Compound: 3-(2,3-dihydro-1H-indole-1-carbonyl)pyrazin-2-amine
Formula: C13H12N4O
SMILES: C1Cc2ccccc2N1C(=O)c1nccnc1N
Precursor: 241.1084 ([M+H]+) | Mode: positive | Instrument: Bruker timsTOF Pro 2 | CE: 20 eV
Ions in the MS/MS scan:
241.109 | 100;
124.051 | 7;
122.035 | 73;
120.081 | 6;
118.065 | 3;
112.051 | 3;
96.056 | 30;
94.040 | 55
Ion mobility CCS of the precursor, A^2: 156.7
